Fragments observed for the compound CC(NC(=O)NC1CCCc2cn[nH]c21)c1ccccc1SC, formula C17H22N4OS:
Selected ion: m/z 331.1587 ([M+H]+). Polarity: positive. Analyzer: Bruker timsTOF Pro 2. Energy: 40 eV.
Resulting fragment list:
121.077 100
136.035 55
151.058 32
135.027 5
94.066 4
104.059 2
CCS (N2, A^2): 176.2
